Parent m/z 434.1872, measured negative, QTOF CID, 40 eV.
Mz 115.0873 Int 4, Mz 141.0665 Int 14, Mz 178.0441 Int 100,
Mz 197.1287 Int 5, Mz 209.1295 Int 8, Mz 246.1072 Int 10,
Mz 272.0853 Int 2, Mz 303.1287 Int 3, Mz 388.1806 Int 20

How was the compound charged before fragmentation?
[M+HCOO]-
Exact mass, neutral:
389.1885
MolecularFormula:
C19H27N5O2S
Can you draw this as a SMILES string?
N(CC(=O)NCCC)C(=O)C1CCN(c2ncnc3sc(C)c(C)c23)CC1
